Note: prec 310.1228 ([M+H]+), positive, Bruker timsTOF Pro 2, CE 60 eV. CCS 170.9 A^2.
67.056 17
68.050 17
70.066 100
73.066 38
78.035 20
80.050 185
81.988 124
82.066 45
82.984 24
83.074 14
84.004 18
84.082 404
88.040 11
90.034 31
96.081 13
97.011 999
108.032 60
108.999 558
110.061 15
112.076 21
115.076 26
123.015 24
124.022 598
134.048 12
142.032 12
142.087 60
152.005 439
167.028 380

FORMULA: C14H19N3O3S
FRAGMENTS: 167.028 C7H7N2OS+; 152.005 C6H4N2OS+; 124.022 C6H6NS+; 108.999 C5H3NS+; 84.082 C5H10N+
SMILES: COC(=O)C1CCCN(C(=O)Nc2ccc(SC)cn2)C1
